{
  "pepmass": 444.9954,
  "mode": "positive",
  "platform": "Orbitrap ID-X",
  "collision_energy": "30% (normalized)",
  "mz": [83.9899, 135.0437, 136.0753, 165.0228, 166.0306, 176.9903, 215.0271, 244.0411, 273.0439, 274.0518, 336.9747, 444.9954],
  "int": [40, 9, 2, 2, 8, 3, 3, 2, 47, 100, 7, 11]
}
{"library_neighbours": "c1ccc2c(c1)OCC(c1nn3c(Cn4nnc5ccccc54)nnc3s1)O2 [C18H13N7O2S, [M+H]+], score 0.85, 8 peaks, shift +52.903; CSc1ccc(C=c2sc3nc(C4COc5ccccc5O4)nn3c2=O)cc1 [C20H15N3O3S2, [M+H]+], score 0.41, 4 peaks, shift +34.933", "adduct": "[M+H]+", "neutral_mass": "443.9892", "formula": "C18H13BrN4O3S", "fragments": "273.0439 C12H9N4O2S+; 166.0306 C6H6N4S+; 135.0437 C8H7O2+", "rdbe": "14", "smiles": "Brc1ccc(OCc2nnc3sc(C4COc5ccccc5O4)nn23)cc1"}
